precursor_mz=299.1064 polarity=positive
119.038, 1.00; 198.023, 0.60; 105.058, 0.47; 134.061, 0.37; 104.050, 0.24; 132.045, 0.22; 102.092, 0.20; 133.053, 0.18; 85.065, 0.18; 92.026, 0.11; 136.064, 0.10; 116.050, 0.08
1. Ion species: [M+H]+
2. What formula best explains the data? C13H18N2O4S
3. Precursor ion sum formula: C13H19N2O4S+
4. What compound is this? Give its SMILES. CS(=O)(=O)Nc1ccccc1C(=O)NCC1CCCO1
5. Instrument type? Bruker timsTOF Pro 2
6. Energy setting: 40 eV
7. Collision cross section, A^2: 161.9
